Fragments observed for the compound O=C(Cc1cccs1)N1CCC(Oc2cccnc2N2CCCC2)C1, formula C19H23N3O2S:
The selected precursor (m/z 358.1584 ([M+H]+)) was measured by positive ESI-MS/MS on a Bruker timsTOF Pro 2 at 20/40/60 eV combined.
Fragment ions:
strong (>30%): 165.1031 [C9H13N2O+] 358.1603 [C19H24N3O2S+]
medium (5-30%): 123.0559 [C6H7N2O+] 163.0873 [C9H11N2O+]
weak (<5%): 97.0110 [C5H5S+] 194.0639 [C10H12NOS+]
CCS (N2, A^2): 175.7
